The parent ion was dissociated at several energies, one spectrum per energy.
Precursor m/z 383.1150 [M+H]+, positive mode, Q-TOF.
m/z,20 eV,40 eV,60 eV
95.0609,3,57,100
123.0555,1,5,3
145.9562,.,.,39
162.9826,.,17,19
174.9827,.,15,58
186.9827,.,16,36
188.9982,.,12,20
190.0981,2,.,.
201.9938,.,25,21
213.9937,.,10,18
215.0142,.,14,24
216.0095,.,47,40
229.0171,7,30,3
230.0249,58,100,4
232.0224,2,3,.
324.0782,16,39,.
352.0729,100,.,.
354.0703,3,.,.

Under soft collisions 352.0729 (C15H16Cl2N5O+) leads; under hard collisions 95.0609 (C5H7N2+) leads.
State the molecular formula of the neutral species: C16H20Cl2N6O. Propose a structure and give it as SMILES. CNC(C(=O)N1CCN(c2ncc(Cl)cc2Cl)CC1)c1cnn(C)c1.
